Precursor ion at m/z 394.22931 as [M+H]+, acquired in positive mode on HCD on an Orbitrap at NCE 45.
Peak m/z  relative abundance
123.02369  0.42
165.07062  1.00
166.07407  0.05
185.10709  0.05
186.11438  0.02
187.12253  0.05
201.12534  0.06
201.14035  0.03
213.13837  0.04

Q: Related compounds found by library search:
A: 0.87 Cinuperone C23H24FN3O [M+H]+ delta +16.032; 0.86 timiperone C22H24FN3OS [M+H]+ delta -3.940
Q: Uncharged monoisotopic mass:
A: 393.2216
Q: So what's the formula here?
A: C24H28FN3O
Q: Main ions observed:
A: 201.12534 C12H15N3+, 165.07062 C10H10FO+, 123.02369 C7H4FO+
Q: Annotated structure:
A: N1(C)CCN2c3c(cccc31)C1CN(CCCC(=O)c3ccc(F)cc3)CCC12
Q: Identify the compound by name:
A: lumateperone
